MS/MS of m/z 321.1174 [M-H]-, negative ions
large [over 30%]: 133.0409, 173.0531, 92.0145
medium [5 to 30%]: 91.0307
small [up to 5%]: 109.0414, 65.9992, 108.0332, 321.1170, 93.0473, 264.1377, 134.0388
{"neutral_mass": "322.1241", "formula": "C15H16F2N4O2", "smiles": "CC(NC(=O)Nc1cccc(OCC(F)F)n1)c1cccnc1", "instrument": "Bruker timsTOF Pro 2", "collision_energy": "20/40/60 eV combined", "ccs": "178.2"}
